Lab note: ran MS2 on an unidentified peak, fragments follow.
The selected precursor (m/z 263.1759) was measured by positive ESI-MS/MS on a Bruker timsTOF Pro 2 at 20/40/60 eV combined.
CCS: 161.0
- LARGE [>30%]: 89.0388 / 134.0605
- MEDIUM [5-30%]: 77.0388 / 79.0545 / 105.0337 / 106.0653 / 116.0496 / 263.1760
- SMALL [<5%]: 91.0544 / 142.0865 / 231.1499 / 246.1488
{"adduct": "[M+H]+", "formula": "C15H22N2O2", "groups": "amide; methoxy; primary amine; benzene ring; piperidine", "smiles": "COCC1CCCN(C(=O)c2ccc(CN)cc2)C1"}
